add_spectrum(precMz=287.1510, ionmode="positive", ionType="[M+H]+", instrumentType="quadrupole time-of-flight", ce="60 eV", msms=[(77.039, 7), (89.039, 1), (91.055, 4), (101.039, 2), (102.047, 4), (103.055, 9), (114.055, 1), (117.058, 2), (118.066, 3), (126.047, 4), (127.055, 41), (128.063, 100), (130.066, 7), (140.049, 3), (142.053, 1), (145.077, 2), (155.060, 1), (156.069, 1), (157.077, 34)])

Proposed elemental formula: C15H18N4O2
Putative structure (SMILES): O=C(NCc1ccc(-c2ccn[nH]2)cc1)N1CCOCC1
